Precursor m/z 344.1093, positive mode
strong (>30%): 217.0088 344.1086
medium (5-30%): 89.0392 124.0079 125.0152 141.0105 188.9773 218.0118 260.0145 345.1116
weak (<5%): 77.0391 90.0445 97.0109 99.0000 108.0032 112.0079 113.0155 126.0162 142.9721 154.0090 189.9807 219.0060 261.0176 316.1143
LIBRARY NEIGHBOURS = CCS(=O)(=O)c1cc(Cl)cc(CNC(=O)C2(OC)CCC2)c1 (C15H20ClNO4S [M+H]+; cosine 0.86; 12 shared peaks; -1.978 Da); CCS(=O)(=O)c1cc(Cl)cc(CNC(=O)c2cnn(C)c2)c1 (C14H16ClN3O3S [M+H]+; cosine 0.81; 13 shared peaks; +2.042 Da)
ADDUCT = [M+H]+
FORMULA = C16H22ClNO3S
RDBE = 6
SMILES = CCCC1(C(=O)NCc2cc(Cl)cc(S(=O)(=O)CC)c2)CC1
INSTRUMENT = Bruker timsTOF Pro 2
COLLISION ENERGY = stepped 20/40/60 eV
CCS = 186.6
